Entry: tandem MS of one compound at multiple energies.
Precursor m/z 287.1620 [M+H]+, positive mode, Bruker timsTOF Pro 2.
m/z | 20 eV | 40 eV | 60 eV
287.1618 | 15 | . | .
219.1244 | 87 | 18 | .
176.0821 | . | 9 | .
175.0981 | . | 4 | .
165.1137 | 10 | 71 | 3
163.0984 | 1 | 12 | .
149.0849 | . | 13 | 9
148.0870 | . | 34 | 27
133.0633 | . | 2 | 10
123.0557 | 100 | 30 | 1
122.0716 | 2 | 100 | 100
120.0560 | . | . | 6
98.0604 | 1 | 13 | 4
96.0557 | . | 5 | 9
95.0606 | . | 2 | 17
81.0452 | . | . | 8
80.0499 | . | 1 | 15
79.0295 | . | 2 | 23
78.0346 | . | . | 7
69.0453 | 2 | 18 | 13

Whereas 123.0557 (C6H7N2O+) is the most intense fragment under gentle conditions, 122.0716 (C6H8N3+) prevails under harsh ones.
{"fragments": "219.1244 C11H15N4O+, 165.1137 C8H13N4+, 163.0984 C8H11N4+, 148.0870 C8H10N3+, 123.0557 C6H7N2O+, 122.0716 C6H8N3+, 98.0604 C5H8NO+, 95.0606 C5H7N2+", "formula": "C14H18N6O", "smiles": "O=C(CCn1cccn1)N1CCN(c2ncccn2)CC1", "name": "3-(1H-pyrazol-1-yl)-1-[4-(pyrimidin-2-yl)piperazin-1-yl]propan-1-one"}
